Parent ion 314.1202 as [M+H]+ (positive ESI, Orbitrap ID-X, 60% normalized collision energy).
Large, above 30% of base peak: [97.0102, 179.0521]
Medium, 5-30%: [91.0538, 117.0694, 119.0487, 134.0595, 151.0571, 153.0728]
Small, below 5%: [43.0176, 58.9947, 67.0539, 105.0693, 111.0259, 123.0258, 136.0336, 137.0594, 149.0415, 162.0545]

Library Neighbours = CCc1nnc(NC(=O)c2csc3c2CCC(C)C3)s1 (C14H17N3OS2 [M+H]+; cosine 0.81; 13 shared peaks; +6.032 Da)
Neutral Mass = 313.1136
Candidate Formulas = C13H20ClN5S (+0.4 ppm), C18H19NO2S (-2.3 ppm), C12H24ClNO4S (+4.7 ppm); 20 CHNOPSFCl formulas within 5 ppm
Formula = C18H19NO2S
Fragments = 179.0521 C10H11OS+; 97.0102 C5H5S+; 91.0538 C7H7+
Smiles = CC(=O)c1cccc(NC(=O)c2csc3c2CCC(C)C3)c1
